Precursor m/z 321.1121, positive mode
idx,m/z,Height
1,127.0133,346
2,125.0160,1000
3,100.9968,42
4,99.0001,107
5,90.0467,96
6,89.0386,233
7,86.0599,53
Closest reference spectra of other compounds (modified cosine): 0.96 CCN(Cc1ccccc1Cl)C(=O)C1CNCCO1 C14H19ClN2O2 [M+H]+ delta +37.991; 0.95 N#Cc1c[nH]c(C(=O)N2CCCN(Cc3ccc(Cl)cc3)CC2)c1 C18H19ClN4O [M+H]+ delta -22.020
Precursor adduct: [M+H]+
What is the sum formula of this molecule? C15H17ClN4O2
Product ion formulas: 125.0160 C7H6Cl+, 90.0467 C7H6+, 89.0386 C7H5+
Suggested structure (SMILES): O=C(Nc1ccnn1Cc1ccc(Cl)cc1)C1CNCCO1
Which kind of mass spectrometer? Bruker timsTOF Pro 2
CE: 60 eV
Collision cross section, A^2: 170.4
